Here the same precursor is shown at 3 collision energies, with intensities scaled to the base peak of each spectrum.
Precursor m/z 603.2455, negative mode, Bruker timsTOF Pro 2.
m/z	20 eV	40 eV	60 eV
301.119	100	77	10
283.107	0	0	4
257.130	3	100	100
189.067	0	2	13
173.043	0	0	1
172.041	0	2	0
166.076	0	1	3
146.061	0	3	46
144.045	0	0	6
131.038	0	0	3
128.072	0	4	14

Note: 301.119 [C16H17N2O4-] is the top peak at low CE, replaced by 257.130 [C15H17N2O2-] once the energy is high.
1. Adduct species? [2M-H]-
2. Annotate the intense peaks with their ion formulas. 301.119 C16H17N2O4-, 257.130 C15H17N2O2-, 189.067 C10H9N2O2-, 146.061 C9H8NO-, 128.072 C6H10NO2-
3. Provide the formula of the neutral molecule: C16H18N2O4
4. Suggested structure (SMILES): O=C(O)CC1CCCN1C(=O)CN1Cc2ccccc2C1=O
